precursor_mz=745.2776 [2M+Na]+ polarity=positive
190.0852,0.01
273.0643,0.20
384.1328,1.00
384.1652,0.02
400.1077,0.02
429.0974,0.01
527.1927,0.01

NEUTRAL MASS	361.1438
FORMULA	C18H20FN3O4
SMILES	Cc1ccc(-c2noc(CCC(=O)N3CCCCC3C(=O)O)n2)cc1F
INSTRUMENT	Bruker timsTOF Pro 2
COLLISION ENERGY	40 eV
CCS	246.1
